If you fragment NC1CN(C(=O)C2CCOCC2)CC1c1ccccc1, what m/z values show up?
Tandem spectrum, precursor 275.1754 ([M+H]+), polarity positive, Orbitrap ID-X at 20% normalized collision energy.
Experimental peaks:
{"peaks": {"85.0646": 7,"146.0963": 24,"163.1228": 26,"275.1752": 100}}
